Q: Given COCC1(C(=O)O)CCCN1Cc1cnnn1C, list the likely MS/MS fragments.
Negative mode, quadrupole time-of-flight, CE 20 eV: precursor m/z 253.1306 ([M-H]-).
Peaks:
strong (above 30% of base peak): 95.0494 [C6H7O-] 177.1151 [C9H13N4-] 253.1316 [C11H17N4O3-]
medium (5-30%): 82.0421 [C3H4N3-] 94.0420 [C4H4N3-]
Ion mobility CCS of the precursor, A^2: 157.1
